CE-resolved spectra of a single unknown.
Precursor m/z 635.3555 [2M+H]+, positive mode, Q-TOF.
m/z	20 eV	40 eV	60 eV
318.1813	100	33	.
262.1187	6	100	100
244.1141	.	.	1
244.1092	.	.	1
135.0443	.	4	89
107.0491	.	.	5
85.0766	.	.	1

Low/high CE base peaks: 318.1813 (C17H24N3O3+) / 262.1187 (C13H16N3O3+).
Question: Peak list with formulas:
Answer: 318.1813 C17H24N3O3+, 262.1187 C13H16N3O3+, 135.0443 C8H7O2+
Question: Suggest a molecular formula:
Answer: C17H23N3O3
Question: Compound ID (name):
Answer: tert-butyl 4-{[(5-propyl-1,3,4-oxadiazol-2-yl)amino]methyl}benzoate
Question: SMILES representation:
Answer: CCCc1nnc(NCc2ccc(C(=O)OC(C)(C)C)cc2)o1
